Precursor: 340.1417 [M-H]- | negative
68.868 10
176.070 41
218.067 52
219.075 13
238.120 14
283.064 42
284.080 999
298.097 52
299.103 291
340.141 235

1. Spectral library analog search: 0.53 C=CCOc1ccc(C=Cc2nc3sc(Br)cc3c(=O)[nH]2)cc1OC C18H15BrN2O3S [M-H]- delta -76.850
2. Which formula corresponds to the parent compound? C17H19N5O3
3. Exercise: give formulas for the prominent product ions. 299.103 C14H13N5O3-; 284.080 C13H10N5O3-; 218.067 C9H8N5O2-
4. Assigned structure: C=CCn1c(NCc2ccc(OC)cc2)nc2c1c(=O)[nH]c(=O)n2C
5. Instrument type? Bruker timsTOF Pro 2
6. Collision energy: stepped 20/40/60 eV
7. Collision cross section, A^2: 194.7
